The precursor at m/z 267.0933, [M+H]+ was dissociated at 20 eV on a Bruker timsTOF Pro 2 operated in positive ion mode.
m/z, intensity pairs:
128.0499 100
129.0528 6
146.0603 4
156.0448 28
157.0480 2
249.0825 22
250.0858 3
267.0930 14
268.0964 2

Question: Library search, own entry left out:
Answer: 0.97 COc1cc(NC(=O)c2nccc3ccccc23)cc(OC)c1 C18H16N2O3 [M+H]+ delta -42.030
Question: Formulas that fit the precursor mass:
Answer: C16H11FN2O (+1.8 ppm), C9H19N2O3PS (+2.3 ppm), C16H14N2S (-6.6 ppm), C12H20Cl2O2 (+7.5 ppm), C11H20ClO3P (+8.1 ppm); 26 CHNOPSFCl formulas within 10 ppm
Question: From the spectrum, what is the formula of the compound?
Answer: C16H11FN2O
Question: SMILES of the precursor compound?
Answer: O=C(Nc1ccc(F)cc1)c1nccc2ccccc12
